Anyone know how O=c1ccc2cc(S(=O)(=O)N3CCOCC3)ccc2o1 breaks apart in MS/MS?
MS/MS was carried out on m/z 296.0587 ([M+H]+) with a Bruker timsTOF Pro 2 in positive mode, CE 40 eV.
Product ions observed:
(86.060,21) [C4H8NO+]
(89.039,60)
(105.035,2)
(117.034,100) [C8H5O+]
(133.029,6)
(145.029,42) [C9H5O2+]
(161.024,31)
(173.035,17)
